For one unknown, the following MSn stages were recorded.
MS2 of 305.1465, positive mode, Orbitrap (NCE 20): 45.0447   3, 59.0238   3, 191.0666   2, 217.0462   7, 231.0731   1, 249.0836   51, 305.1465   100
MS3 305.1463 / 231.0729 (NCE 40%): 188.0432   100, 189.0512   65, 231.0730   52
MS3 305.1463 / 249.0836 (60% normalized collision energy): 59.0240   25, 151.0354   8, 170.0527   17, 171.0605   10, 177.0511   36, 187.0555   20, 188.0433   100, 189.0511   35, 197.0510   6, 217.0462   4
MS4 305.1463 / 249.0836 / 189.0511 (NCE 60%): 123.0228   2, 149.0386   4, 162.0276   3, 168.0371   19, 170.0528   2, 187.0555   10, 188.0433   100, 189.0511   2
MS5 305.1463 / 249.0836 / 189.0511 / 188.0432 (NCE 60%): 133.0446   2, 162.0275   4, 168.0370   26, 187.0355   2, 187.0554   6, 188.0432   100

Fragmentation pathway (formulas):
C17H19F2N2O+, minus C4H10O gives C13H9F2N2+
C17H19F2N2O+, minus C4H8 gives C13H11F2N2O+, minus CH4N2O gives C12H7F2+, minus H gives C12H6F2+
adduct: [M+H]+
formula: C17H18F2N2O
smiles: CCCCNNC(=O)c1ccc(-c2cccc(F)c2F)cc1
